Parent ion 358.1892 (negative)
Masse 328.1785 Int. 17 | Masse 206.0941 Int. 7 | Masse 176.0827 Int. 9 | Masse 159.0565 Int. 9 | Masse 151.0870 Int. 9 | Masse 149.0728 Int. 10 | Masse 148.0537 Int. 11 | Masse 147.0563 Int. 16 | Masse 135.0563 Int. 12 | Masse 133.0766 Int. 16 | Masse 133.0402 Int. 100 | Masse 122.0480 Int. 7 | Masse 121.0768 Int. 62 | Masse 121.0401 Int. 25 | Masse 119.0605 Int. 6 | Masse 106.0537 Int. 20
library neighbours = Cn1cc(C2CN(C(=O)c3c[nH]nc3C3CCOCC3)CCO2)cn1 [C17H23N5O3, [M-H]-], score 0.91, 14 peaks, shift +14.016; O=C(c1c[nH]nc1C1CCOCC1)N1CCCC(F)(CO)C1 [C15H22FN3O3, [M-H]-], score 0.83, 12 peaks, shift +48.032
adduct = [M-H]-
formula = C18H25N5O3
groups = amide, morpholine, pyrazole
smiles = Cn1cc(C2(C)CN(C(=O)c3c[nH]nc3C3CCOCC3)CCO2)cn1
instrument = Bruker timsTOF Pro 2
collision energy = 60 eV
ccs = 186.0
